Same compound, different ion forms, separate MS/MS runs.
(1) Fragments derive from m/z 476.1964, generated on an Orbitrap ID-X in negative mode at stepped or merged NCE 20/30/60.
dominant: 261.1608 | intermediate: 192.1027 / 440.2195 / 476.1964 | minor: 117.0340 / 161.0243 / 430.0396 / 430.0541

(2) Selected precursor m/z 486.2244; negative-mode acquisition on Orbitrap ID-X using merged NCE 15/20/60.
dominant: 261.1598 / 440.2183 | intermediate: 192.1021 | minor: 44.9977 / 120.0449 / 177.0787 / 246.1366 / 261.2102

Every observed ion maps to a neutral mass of 441.2270 from 476.1964 as [M+Cl]-, 441.2262 from 486.2244 as [M+HCOO]-.
1. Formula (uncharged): C24H31N3O5
2. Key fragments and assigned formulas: from the [M+Cl]- precursor, 440.2195 C24H30N3O5-; 261.1608 C15H21N2O2-; 192.1027 C11H14NO2-
3. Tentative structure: COc1cccc(CNC(=O)C2(C)CCCN(C(=O)Nc3cc(OC)cc(OC)c3)C2)c1
4. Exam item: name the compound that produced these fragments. N1-(3,5-DIMETHOXYPHENYL)-N3-[(3-METHOXYPHENYL)METHYL]-3-METHYLPIPERIDINE-1,3-DICARBOXAMIDE
